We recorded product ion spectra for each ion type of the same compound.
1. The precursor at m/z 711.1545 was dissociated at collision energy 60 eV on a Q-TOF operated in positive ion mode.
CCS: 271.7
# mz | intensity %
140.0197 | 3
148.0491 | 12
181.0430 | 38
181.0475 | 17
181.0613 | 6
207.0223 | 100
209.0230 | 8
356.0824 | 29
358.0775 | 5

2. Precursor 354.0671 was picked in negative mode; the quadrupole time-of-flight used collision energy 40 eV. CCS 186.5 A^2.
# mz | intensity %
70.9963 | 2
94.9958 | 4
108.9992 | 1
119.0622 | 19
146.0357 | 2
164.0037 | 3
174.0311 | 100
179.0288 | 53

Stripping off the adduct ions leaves 355.0736 from 711.1545 as [2M+H]+, 355.0744 from 354.0671 as [M-H]-.
FORMULA	C16H13N5O3S
FRAGMENTS	from the [M-H]- precursor, 179.0288 C8H7N2OS-; 174.0311 C8H4N3O2-
SMILES	Cc1c(C(=O)Nc2ccc3[nH]c(=O)[nH]c3c2)sc2ncn(C)c(=O)c12
